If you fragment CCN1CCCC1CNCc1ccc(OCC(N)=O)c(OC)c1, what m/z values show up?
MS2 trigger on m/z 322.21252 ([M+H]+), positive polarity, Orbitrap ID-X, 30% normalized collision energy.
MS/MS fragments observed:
Dominant, >30%	112.11164 [C7H14N+], 137.05936 [C8H9O2+], 194.08107 [C10H12NO3+]
Minor, <5%	322.21320 [C17H28N3O3+]
